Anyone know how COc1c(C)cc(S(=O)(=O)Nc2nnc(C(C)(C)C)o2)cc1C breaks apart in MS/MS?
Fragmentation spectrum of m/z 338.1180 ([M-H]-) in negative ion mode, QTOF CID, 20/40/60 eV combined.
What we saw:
{"msms": [[119.050, 3, "C8H7O-"], [120.058, 6, "C6H6N3-"], [135.081, 3, "C9H11O-"], [136.053, 6], [139.075, 4], [160.064, 12], [183.013, 11, "C8H7O3S-"], [184.020, 7], [199.043, 28, "C9H11O3S-"], [224.026, 53], [239.050, 52], [338.118, 100, "C15H20N3O4S-"]]}
